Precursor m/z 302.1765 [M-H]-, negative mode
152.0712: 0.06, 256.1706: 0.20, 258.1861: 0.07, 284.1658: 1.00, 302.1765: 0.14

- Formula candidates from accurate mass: C18H25NO3 (+1.1 ppm), C8H23F2N7O3 (+2.4 ppm), C15H26FNO4 (-2.7 ppm), C12H26N5O2P (+4.5 ppm); 7 CHNOPSFCl formulas within 5 ppm
- Deduce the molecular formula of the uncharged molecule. C18H25NO3
- MS2 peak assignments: 284.1658 C18H22NO2-, 258.1861 C17H24NO-, 256.1706 C17H22NO-, 152.0712 C8H10NO2-
- Give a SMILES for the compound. CC(CCc1ccccc1)NC(=O)C1CCCCC1C(=O)O
- Instrument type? Orbitrap ID-X
- Which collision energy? 30% (normalized)
